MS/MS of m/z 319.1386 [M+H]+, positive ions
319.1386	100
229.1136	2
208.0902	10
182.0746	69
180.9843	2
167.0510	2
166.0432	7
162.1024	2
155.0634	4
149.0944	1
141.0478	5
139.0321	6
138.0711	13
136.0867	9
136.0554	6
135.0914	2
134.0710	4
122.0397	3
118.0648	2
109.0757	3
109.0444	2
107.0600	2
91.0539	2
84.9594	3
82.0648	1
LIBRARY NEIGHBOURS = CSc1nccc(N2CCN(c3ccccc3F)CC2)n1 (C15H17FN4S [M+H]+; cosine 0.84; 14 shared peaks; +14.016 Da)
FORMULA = C16H19FN4S
SMILES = CSc1ncc(C)c(N2CCN(c3ccc(F)cc3)CC2)n1
INSTRUMENT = Orbitrap ID-X
COLLISION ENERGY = merged NCE 20/45/60
